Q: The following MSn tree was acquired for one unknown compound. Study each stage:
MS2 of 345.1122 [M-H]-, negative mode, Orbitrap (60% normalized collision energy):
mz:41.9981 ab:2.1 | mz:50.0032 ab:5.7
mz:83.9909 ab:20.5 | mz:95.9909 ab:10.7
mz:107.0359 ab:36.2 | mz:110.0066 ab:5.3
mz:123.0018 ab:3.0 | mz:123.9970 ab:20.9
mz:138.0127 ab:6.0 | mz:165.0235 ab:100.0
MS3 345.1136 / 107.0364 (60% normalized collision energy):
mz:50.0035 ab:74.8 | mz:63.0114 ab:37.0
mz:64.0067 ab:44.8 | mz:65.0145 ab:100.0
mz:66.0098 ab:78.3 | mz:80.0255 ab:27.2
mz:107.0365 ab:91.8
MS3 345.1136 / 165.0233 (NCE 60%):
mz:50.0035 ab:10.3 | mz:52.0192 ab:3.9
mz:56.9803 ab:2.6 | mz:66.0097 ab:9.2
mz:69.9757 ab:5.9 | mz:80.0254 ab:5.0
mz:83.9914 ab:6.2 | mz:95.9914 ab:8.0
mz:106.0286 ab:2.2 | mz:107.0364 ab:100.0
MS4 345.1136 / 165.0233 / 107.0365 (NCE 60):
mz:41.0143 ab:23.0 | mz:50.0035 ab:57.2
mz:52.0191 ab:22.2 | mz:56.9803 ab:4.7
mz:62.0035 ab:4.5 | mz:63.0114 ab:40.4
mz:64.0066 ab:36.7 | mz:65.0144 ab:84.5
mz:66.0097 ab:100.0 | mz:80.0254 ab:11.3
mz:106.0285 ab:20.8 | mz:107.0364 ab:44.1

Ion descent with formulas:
C15H17N6O2S-, minus C11H14N2O2S gives C4H3N4-
C15H17N6O2S-, minus C9H12N2O2 gives C6H5N4S-, minus C2H2S gives C4H3N4-
MolecularFormula: C15H18N6O2S
Top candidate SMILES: O=C1CCC(NC(=O)Nc2cn[nH]c2-c2nccs2)C2(CCC2)N1
